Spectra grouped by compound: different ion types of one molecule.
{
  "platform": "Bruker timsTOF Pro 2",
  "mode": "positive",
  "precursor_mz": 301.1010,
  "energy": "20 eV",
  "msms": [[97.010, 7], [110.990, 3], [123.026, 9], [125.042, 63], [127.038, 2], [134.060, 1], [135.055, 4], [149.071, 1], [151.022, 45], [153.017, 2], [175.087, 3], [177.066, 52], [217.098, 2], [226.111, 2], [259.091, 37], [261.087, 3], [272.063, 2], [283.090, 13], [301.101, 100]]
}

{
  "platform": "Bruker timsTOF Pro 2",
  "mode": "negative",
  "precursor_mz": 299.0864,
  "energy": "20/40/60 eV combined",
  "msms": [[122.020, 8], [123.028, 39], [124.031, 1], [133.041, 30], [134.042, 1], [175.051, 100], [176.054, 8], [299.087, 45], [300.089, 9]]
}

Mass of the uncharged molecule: 300.0937 from 301.1010 as [M+H]+; 300.0937 from 299.0864 as [M-H]-.
formula	C16H16N2O2S
fragments	from the [M+H]+ precursor, 283.090 C16H15N2OS+, 259.091 C14H15N2OS+, 177.066 C9H9N2O2+, 151.022 C8H7OS+, 125.042 C7H9S+
smiles	CC(=O)Nc1cccc(NC(=O)c2sccc2C2CC2)c1
